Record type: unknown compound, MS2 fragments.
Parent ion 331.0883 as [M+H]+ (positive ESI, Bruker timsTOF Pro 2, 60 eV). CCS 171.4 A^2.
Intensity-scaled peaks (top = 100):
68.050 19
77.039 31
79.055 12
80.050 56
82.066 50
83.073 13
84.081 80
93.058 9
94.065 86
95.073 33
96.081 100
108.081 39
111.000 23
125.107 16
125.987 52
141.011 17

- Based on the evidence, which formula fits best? C14H19ClN2O3S
- Name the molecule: (4aS,7aS)-1-(2-chloro-5-methoxybenzenesulfonyl)-octahydro-1H-pyrrolo[3,4-b]pyridine
- Give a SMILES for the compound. C1NCC2CCCN(S(=O)(=O)c3cc(OC)ccc3Cl)C12
